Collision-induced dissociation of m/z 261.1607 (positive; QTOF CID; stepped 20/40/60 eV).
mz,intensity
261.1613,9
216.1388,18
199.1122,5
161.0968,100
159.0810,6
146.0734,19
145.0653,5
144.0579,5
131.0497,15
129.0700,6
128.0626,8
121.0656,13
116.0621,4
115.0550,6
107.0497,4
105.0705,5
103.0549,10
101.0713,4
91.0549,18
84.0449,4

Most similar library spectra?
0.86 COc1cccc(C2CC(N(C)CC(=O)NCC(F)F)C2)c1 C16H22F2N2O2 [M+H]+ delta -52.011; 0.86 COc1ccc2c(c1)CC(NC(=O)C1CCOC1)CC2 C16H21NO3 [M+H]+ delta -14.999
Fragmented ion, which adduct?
[M+H]+
Monoisotopic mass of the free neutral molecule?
260.1525
Formulas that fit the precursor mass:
C13H25O3P (-2.7 ppm), C14H25ClO2 (-3.4 ppm), C15H20N2O2 (+3.6 ppm), C10H21ClN6 (+6.9 ppm), C10H20F4N2O (+8.6 ppm); 9 CHNOPSFCl formulas within 10 ppm
Elemental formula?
C15H20N2O2
Which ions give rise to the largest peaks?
216.1388 C14H18NO+, 161.0968 C11H13O+, 146.0734 C10H10O+, 131.0497 C9H7O+, 91.0549 C7H7+
Mass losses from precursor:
CH3NO (formamide (or NH3 + CO)) to 216.1388
Is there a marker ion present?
91.0549 = benzyl/tropylium
Detected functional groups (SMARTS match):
amide, methoxy, secondary amine, benzene ring
Assigned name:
1-[(5-methoxy-1,2,3,4-tetrahydronaphthalen-2-yl)amino]cyclopropane-1-carboxamide
2D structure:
COc1cccc2c1CCC(NC1(C(N)=O)CC1)C2
